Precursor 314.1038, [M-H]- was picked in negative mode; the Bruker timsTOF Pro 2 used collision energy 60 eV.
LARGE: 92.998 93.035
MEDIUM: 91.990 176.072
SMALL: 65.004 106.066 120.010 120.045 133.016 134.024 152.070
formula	C17H17NO5
smiles	O=C(O)C1CCCCN1C(=O)c1ccc(Oc2ccccc2)o1
